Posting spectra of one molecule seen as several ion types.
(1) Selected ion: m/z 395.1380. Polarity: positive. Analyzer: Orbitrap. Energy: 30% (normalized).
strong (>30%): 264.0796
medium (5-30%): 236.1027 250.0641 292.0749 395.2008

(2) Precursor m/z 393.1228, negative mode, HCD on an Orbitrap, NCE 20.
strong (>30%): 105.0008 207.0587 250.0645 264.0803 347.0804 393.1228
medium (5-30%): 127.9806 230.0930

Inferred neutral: 394.1307 from 395.1380 as [M+H]+, 394.1301 from 393.1228 as [M-H]-
Q: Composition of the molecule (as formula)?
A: C17H22N4O5S
Q: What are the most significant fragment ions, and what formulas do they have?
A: from the [M-H]- precursor, 347.0804 C15H15N4O4S-, 264.0803 C12H14N3O2S-, 250.0645 C11H12N3O2S-, 127.9806 C4H2NO2S-
Q: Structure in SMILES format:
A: CCOC(=O)CNC(=O)CSc1c(CC)cnc2c1c(=O)n(C)c(=O)n2C
